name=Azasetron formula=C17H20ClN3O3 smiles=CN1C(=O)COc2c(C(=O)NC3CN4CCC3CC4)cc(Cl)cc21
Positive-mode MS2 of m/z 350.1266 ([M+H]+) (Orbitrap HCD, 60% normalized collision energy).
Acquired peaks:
strong (>30%): 224.011 [C10H7ClNO3+] 110.096 [C7H12N+] 82.065 [C5H8N+] 81.069 [C6H9+]
medium (5-30%): 68.049 [C4H6N+] 55.054 [C4H7+] 79.054 [C6H7+] 56.049 [C3H6N+]
